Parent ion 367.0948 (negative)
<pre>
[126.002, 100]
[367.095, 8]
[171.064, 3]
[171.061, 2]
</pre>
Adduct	[M-H]-
Neutral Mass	368.1006
Formula	C17H18F2N2O3S
Smiles	CN(Cc1ccc(OC(F)F)cc1)C(=O)CCNC(=O)c1ccsc1
Instrument	Bruker timsTOF Pro 2
Collision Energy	20/40/60 eV combined
Ccs	181.6
